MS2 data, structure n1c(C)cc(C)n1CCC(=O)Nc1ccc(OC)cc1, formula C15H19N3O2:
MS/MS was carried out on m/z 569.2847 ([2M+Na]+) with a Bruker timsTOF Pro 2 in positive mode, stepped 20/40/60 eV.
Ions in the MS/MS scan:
s, above 30% of base peak: 296.1376 | m, 5-30%: 200.0682 | w, below 5%: 204.1138
CCS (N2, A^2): 232.8
